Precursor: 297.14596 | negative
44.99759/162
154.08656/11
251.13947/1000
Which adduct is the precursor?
[M+HCOO]-
Formula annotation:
C13H20N2O3
Main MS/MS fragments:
251.13947 C13H19N2O3-
What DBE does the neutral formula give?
5
Suggested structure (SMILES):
Cc1onc(C)c1C(=O)NCC1(CO)CCCC1
MS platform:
Orbitrap ID-X
CE:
NCE 20%
